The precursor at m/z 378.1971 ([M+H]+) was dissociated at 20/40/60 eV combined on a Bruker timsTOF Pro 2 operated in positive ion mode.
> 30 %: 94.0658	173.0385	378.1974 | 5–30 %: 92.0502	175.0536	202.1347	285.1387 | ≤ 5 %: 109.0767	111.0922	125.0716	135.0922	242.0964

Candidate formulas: C10H29ClFN9OS (+2.6 ppm), C18H27N5O2S (+3.4 ppm), C16H29FN3O4P (+4.9 ppm), C18H30F2NO3P (-8.8 ppm); 57 CHNOPSFCl formulas within 10 ppm. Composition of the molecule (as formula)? C18H27N5O2S. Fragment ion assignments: 285.1387 C12H21N4O2S+; 202.1347 C12H16N3+; 175.0536 C6H11N2O2S+; 94.0658 C6H8N+; 92.0502 C6H6N+. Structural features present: tertiary amine; sulfonamide; pyridine; pyrrolidine; pyrazole. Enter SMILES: c1cncc(CN(C)CC2CCN(S(=O)(=O)c3c(C)nn(C)c3C)C2)c1.
